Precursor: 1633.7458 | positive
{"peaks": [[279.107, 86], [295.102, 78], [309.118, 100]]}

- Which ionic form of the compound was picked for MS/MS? [M+H]+
- Which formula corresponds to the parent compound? C74H120O39
- Determine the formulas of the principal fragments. 309.118 C12H21O9+, 295.102 C11H19O9+, 279.107 C11H19O8+
- Anyone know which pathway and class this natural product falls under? Terpenoids / Triterpenoids / Oleanane triterpenoids
- Annotated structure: CC1OC(OC2C(OC(=O)C34CCC(C)(C)CC3C3=CCC5C6(C)CCC(OC7OC(COC8OCC(O)C(O)C8OC8OCC(O)C(O)C8O)C(O)C(O)C7O)C(C)(C)C6CCC5(C)C3(C)CC4O)OC(CO)C(O)C2O)C(OC2OC(CO)C(O)C(O)C2O)C(O)C1OC1OCC(O)C(OC2OCC(O)C(O)C2O)C1O
- It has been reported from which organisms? Gleditsia sinensis
- Instrument: Orbitrap ID-X
- CE: 20% (normalized)
